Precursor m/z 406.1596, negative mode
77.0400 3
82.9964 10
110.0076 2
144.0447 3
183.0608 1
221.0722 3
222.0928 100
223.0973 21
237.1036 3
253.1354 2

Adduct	[M-H]-
Neutral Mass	407.1667
Formula	C23H25N3O2S
Fragments	237.1036 C15H13N2O-, 222.0928 C15H12NO-, 82.9964 C4H3S-, 77.0400 C6H5-
Smiles	CC(c1cccc(NC(=O)c2ccccc2)c1)N(C)CC(=O)NCc1cccs1
Name	N-(3-{1-[methyl({[(thiophen-2-yl)methyl]carbamoyl}methyl)amino]ethyl}phenyl)benzamide
Instrument	Bruker timsTOF Pro 2
Collision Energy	60 eV
Ccs	199.0
